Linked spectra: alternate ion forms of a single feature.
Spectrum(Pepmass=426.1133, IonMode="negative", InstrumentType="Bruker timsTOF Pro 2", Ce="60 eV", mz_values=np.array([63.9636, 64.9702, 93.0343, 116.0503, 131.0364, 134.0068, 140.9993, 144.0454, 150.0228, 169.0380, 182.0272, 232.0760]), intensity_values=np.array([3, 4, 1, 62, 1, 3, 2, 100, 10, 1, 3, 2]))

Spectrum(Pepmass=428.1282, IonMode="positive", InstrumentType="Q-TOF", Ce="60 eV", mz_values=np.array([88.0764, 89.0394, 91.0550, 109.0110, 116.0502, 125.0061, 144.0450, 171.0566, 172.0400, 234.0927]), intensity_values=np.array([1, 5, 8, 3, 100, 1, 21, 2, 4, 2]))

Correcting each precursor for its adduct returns 427.1206 from 426.1133 as [M-H]-; 427.1209 from 428.1282 as [M+H]+.
Question: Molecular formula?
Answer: C21H21N3O5S
Question: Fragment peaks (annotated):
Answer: from the [M-H]- precursor, 182.0272 C8H8NO2S-; 150.0228 C4H8NO3S-; 144.0454 C9H6NO-; 116.0503 C8H6N-; 64.9702 HO2S-
Question: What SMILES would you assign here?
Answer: O=C(NCc1ccccc1S(=O)(=O)N1CCOCC1)c1cc(O)nc2ccccc12
